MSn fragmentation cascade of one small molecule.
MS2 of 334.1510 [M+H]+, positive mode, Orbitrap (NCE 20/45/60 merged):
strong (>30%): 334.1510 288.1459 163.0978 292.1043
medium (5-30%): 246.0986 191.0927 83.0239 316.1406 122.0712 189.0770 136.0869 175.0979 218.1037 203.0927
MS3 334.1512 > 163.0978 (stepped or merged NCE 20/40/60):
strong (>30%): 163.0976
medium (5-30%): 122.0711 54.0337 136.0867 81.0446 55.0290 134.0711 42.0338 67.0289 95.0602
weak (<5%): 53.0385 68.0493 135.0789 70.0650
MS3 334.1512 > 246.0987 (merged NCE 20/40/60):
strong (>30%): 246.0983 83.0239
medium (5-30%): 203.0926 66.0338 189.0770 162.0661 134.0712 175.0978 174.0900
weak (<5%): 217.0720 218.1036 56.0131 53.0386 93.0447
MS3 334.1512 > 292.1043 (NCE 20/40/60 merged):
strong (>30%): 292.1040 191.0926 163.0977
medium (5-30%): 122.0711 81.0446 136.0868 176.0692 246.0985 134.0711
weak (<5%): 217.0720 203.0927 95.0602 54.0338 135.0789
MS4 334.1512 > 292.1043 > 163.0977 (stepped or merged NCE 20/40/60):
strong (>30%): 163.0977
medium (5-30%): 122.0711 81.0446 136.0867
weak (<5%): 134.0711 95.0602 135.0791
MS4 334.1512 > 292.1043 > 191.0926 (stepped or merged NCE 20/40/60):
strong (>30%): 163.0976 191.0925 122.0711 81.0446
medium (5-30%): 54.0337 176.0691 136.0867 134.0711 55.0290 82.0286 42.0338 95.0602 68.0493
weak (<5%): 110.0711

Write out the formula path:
C15H20N5O4+ -(C4H8O2)-> C11H12N5O2+
C15H20N5O4+ -(C3H6)-> C12H14N5O4+
{"formula": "C15H19N5O4", "smiles": "O=C(O)Cn1c(=O)c2c(nc3n(C(C)C)c(C)c(C)n23)n(C)c1=O", "name": "2-(8-isopropyl-1,6,7-trimethyl-2,4-dioxo-1,2,4,8-tetrahydro-3H-imidazo[2,1-f]purin-3-yl)acetic acid"}
